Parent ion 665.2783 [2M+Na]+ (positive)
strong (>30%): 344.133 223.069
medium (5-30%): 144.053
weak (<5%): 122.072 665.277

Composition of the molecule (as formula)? C14H19N5O4. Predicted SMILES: CCN1CCN(CC(=O)OCCNc2ncccn2)C(=O)C1=O. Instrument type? Bruker timsTOF Pro 2. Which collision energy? 20/40/60 eV combined. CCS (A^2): 239.5.
